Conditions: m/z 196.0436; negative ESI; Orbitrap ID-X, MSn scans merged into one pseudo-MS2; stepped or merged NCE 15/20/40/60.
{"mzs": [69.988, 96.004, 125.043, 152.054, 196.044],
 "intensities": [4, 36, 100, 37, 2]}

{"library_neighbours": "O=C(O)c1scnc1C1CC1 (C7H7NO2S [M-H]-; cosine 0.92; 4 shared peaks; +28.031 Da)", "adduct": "[M-H]-", "formula": "C9H11NO2S", "fragments": "152.054 C8H10NS-; 96.004 C5H4S-", "neutral_losses": "CO2 (carbon dioxide) to 152.054", "groups": "carboxylic acid, thiazole", "smiles": "O=C(O)c1scnc1C1CCCC1"}
